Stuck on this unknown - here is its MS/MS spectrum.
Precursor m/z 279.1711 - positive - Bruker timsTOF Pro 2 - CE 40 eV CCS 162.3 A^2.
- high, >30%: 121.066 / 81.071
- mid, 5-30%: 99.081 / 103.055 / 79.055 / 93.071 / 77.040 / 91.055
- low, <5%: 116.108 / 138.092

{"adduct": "[M+H]+", "formula": "C15H22N2O3", "groups": "phenol, urea, benzene ring", "smiles": "C(CNC(=O)NC1CCCOCC1)c1ccccc1O", "name": "3-[2-(2-hydroxyphenyl)ethyl]-1-(oxepan-4-yl)urea"}
